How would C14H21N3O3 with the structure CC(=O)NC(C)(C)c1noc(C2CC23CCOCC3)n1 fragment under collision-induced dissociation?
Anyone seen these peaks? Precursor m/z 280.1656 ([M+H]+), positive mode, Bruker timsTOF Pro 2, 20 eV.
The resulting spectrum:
| m/z | rel. int. | ion |
|---|---|---|
| 91.055 | 4 | C7H7+ |
| 93.071 | 17 | C7H9+ |
| 100.076 | 15 | C5H10NO+ |
| 139.076 | 8 |  |
| 221.129 | 100 | C12H17N2O2+ |
| 238.156 | 37 | C12H20N3O2+ |
| 280.166 | 39 | C14H22N3O3+ |
Ion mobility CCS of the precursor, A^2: 167.5
